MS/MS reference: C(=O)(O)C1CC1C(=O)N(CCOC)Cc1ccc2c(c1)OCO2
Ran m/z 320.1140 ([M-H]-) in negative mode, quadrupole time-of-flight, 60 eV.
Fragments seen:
high, > 30 % | 91.019 [C6H3O-], 93.035 [C6H5O-], 118.030 [C7H4NO-], 121.030 [C7H5O2-]
mid, 5–30 % | 116.052 [C8H6N-], 120.043, 131.049, 144.045 [C9H6NO-]
CCS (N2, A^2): 182.6
